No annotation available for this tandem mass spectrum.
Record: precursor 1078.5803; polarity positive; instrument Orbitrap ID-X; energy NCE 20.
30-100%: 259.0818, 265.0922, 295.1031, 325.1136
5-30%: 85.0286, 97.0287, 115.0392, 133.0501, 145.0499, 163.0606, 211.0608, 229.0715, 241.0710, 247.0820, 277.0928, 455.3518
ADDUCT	[M+NH4]+
FORMULA	C52H84O22
GROUPS	carboxylic acid, alcohol, glycoside
SMILES	CC1(C)CCC2(C(=O)O)C(O)CC3(C)C(=CCC4C5(C)CCC(OC6OC(COC7OCC(O)C(O)C7OC7OCC(O)C(O)C7O)C(O)C(O)C6OC6OC(CO)C(O)C(O)C6O)C(C)(C)C5CCC43C)C2C1
